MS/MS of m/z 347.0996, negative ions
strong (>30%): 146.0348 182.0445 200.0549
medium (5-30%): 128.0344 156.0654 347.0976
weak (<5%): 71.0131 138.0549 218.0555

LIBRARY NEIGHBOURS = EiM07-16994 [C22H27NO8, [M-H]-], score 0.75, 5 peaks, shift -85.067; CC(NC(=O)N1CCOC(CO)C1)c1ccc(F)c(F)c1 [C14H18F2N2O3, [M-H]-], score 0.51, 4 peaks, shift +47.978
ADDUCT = [M-H]-
NEUTRAL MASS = 348.1070
FORMULA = C15H16N4O6
PRECURSOR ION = C15H15N4O6-
SMILES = O=C(O)CCC(NC(=O)CCn1nnc2ccccc2c1=O)C(=O)O
INSTRUMENT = Orbitrap ID-X
COLLISION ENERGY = NCE 20
